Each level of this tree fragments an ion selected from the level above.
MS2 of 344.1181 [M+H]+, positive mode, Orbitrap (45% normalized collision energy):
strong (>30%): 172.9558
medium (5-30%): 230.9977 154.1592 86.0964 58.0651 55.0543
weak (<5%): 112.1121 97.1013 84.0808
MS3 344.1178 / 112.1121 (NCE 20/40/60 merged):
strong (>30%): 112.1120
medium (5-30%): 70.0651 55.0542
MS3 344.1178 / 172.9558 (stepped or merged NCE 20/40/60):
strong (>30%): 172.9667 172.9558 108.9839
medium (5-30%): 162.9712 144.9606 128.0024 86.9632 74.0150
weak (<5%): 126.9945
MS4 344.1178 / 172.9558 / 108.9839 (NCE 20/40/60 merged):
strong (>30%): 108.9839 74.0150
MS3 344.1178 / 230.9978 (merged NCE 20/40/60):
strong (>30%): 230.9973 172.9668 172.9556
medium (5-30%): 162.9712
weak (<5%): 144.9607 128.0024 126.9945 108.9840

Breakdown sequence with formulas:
C17H24Cl2NO2+, minus C10H10Cl2O2 gives C7H14N+
C17H24Cl2NO2+, minus C10H21NO gives C7H3Cl2O+, minus CHClO gives C6H2Cl+
C17H24Cl2NO2+, minus C7H15N gives C10H9Cl2O2+
FORMULA: C17H23Cl2NO2
SMILES: CC(CN1C(C)CCCC1C)OC(=O)c1ccc(Cl)cc1Cl
